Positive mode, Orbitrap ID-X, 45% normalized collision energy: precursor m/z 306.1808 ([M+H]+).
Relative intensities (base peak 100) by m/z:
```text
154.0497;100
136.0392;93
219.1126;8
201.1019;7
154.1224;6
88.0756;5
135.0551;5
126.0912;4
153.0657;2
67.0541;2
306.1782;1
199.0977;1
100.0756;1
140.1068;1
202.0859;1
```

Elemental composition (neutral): C16H23N3O3. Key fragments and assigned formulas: 219.1126 C12H15N2O2+, 201.1019 C12H13N2O+, 136.0392 C7H6NO2+. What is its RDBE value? 7. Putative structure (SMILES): Cn1cccc(C(=O)NCC2(N3CCOCC3)CCC2)c1=O. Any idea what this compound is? 1-methyl-N-{[1-(morpholin-4-yl)cyclobutyl]methyl}-2-oxo-1,2-dihydropyridine-3-carboxamide.
